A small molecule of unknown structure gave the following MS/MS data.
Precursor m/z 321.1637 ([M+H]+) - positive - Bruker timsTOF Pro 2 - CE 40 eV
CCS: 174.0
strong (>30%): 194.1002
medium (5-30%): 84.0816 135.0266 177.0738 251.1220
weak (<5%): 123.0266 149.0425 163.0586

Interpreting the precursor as [M+H]+ gives M = 321.1637 - 1.0073, i.e. 320.1564 Da.
34 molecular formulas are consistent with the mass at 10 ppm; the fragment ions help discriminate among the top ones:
C17H24N2O2S +1.8 ppm, 85%
C10H21FN8OS +6.6 ppm, 85%
C15H23F3N2S +9.4 ppm, 82%
C12H22F2N6S -9.5 ppm, 82%
Parsimony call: C17H24N2O2S (+1.8 ppm, RDBE 7) beats C10H21FN8OS, which covers the fragments equally but needs more heteroatom kinds.
Subformula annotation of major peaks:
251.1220 C13H19N2OS+, loss of C4H6O
194.1002 C11H16NS+, loss of C6H9NO2
177.0738 C11H13S+, loss of C6H12N2O2
135.0266 C8H7S+, loss of C9H18N2O2
123.0266 C7H7S+, loss of C10H18N2O2
84.0816 C5H10N+, loss of C12H15NO2S
It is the C17H24N2O2S compound drawn as c1ccc(SCC2CCN(C(=O)CNC(=O)CCC)C2)cc1.
